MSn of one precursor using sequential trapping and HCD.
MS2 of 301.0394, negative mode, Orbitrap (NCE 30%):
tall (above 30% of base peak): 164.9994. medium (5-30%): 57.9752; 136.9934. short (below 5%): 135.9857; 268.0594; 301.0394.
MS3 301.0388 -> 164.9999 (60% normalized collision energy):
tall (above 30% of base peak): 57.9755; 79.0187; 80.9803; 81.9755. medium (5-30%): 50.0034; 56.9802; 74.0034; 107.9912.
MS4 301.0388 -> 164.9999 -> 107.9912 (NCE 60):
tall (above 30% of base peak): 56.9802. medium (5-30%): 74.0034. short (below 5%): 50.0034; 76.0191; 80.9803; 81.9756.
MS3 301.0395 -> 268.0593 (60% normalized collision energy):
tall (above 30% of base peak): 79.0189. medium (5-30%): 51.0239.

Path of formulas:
C13H9N4O3S- -(C7H6NO2)-> C6H3N3OS-
C13H9N4O3S- -(HS)-> C13H8N4O3-
1. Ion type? [M-H]-
2. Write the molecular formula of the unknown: C13H10N4O3S
3. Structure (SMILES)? O=[N+]([O-])c1ccc(CSc2n[nH]c(-c3ccco3)n2)cc1
